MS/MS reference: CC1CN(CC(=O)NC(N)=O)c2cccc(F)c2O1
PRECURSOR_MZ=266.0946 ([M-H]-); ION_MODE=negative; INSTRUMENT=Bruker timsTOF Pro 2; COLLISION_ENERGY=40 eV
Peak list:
95.031|0.03 [C6H4F-]
111.025|0.14 [C6H4FO-]
116.014|0.02 [C7H2NO-]
120.045|0.08 [C7H6NO-]
125.028|1.00 [C6H4FNO-]
136.020|0.50 [C7H3FNO-]
138.036|0.69 [C7H5FNO-]
140.050|0.05 [C10H6N-]
166.031|0.10 [C8H5FNO2-]
178.066|0.04 [C10H9FNO-]
180.083|0.05 [C10H11FNO-]
206.061|0.03 [C11H9FNO2-]
